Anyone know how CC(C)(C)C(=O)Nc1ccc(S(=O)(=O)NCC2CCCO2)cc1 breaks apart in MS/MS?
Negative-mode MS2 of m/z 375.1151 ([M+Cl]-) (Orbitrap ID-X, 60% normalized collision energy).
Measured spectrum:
# mz	Height
122.0240	320
150.0187	89
175.0994	687
176.1071	999
181.9906	216
191.0941	185
339.1373	912
